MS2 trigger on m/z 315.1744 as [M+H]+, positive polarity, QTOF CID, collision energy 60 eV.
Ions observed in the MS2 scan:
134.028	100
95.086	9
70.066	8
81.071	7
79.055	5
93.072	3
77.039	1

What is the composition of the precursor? C15H27N2O3S+. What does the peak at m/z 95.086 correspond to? C7H11+. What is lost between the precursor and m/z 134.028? C11H19NO. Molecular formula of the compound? C15H26N2O3S. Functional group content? amide; sulfonamide; pyrrolidine. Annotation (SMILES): O=C(CN1CCCS1(=O)=O)N1CCCC1C1CCCCC1.
